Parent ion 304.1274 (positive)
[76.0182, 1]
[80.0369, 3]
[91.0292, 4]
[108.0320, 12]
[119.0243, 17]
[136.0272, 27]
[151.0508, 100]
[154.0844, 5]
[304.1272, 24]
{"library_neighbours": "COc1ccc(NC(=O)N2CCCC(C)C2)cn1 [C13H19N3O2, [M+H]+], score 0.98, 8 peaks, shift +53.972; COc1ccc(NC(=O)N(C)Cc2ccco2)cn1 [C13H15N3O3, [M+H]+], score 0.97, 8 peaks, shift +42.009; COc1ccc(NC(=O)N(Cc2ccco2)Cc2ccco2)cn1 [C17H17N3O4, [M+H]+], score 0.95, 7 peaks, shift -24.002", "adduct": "[M+H]+", "candidate_formulas": "C13H16F3N3O2 (+2.2 ppm), C11H13N9O2 (+3.0 ppm), C13H19F2N3OS (-5.2 ppm), C9H23FN3O3PS (+6.4 ppm); 32 CHNOPSFCl formulas within 10 ppm", "formula": "C13H16F3N3O2", "precursor_ion": "C13H17F3N3O2+", "smiles": "COc1ccc(NC(=O)N2CCCC(C(F)(F)F)C2)cn1", "instrument": "Bruker timsTOF Pro 2", "collision_energy": "20/40/60 eV combined", "ccs": "165.4"}
